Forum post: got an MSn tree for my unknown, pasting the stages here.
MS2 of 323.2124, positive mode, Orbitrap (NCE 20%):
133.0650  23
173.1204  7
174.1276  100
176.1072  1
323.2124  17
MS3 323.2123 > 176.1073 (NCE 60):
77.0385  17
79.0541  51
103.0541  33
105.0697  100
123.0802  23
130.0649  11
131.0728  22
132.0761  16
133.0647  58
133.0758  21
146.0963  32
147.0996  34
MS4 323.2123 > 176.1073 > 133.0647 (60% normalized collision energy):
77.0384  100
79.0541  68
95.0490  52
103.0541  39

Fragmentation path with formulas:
C21H27N2O+ -(C10H13N)-> C11H14NO+ -(C2H5N)-> C9H9O+
What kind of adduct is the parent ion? [M+H]+
Molecular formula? C21H26N2O
Molecular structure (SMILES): Cc1ccc(C(=O)NCCc2ccc3c(c2)CCCN3C)cc1C
